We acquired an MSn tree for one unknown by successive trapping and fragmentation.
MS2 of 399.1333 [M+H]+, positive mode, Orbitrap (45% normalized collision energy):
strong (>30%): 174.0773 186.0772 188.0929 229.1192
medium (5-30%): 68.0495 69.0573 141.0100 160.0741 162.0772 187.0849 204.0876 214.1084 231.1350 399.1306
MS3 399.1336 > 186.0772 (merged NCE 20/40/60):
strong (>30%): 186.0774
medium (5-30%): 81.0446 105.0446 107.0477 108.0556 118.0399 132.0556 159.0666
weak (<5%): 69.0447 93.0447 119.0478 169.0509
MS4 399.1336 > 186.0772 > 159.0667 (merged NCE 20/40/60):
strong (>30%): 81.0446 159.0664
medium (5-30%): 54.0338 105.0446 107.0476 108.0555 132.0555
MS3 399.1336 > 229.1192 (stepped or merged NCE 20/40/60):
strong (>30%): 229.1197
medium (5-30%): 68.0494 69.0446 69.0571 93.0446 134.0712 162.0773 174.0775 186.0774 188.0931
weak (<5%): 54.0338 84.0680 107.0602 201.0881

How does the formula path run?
C19H20ClN6O2+ -(C10H12ClNO2)-> C9H8N5+ -(CHN)-> C8H7N4+
C19H20ClN6O2+ -(C8H7ClO2)-> C11H13N6+
formula	C19H19ClN6O2
smiles	O=C(COc1ccc(Cl)cc1)N1CCN(c2cc(-n3cccn3)ncn2)CC1
